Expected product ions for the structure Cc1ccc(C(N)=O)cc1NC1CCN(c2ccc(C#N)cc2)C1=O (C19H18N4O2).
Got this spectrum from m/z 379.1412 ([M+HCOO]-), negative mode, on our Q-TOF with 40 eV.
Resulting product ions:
117.046 -- 573; 159.057 -- 123; 170.069 -- 26; 172.079 -- 23; 175.088 -- 1000; 187.052 -- 62; 188.061 -- 851; 203.080 -- 161; 203.085 -- 97; 215.082 -- 69
Ion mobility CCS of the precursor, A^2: 194.2
